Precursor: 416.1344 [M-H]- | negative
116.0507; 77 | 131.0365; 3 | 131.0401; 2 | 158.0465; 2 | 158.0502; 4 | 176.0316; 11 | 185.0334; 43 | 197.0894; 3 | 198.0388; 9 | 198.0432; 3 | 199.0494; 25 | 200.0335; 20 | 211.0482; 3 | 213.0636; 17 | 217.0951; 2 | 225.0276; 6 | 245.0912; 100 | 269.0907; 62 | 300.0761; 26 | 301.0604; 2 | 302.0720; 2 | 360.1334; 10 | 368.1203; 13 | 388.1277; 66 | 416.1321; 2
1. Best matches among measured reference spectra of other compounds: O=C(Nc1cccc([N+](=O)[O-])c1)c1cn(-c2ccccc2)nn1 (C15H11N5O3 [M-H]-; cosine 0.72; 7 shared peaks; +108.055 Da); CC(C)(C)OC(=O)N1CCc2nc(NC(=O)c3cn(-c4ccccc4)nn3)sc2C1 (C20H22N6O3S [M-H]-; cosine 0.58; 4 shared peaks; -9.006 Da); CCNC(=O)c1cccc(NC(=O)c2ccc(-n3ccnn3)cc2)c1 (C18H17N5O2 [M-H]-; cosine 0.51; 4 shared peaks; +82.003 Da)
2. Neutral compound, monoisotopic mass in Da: 417.1413
3. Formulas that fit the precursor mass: C16H30Cl2FN3O2S (-0.7 ppm), C20H18F3N5O2 (+1.0 ppm), C25H23NO3S (+4.3 ppm), C20H24ClN5OS (+6.4 ppm), C23H15N9 (-8.1 ppm); 154 CHNOPSFCl formulas within 10 ppm
4. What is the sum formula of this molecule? C20H18F3N5O2
5. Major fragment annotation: 245.0912 C11H12F3N2O-; 213.0636 C10H8F3N2-; 200.0335 C9H5F3NO-; 199.0494 C9H6F3N2-; 185.0334 C8H4F3N2-
6. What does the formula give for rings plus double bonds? 13
7. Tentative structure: O=C(Nc1cc(C(F)(F)F)ccc1N1CCOCC1)c1cn(-c2ccccc2)nn1
8. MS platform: Bruker timsTOF Pro 2
9. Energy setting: 20/40/60 eV combined
10. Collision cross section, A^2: 200.7
